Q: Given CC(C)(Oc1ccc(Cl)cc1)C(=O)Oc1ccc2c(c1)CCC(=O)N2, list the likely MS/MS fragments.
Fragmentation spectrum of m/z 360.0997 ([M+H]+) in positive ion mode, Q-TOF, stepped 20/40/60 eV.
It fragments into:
tall [above 30% of base peak]: m/z 163.0637 [C9H9NO2+] / 360.1002 [C19H19ClNO4+]
medium [5-30%]: m/z 122.0608 [C7H8NO+] / 134.0609 [C8H8NO+] / 135.0686 [C8H9NO+] / 146.0609 [C9H8NO+] / 162.0561 [C9H8NO2+] / 189.1155 [C12H15NO+] / 204.1027 [C12H14NO2+] / 233.1055 [C13H15NO3+]
short [below 5%]: m/z 188.1080 [C12H14NO+] / 232.0978 [C13H14NO3+]
